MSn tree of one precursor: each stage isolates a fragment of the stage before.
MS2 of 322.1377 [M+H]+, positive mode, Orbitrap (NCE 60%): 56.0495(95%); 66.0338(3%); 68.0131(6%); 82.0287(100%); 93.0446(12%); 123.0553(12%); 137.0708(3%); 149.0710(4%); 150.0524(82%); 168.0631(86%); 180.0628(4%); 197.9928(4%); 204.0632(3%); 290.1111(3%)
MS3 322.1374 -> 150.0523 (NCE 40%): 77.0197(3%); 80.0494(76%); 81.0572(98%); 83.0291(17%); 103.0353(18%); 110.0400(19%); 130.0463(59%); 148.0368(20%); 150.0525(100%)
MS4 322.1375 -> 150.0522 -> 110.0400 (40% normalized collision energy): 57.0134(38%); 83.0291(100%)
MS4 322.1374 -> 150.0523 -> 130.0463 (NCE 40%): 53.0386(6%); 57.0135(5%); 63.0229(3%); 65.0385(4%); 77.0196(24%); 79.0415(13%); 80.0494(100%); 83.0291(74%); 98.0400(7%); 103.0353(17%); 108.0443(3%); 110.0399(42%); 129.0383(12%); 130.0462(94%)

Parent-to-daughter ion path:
C13H19F3N3O3+ -(C7H12N2O3)-> C6H7F3N+ -(F2H2)-> C6H5FN+
C13H19F3N3O3+ -(C7H12N2O3)-> C6H7F3N+ -(FH)-> C6H6F2N+
{"formula": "C13H18F3N3O3", "smiles": "FC(F)(F)C1(O)CCN(c2cc(OC)nc(COC)n2)CC1"}
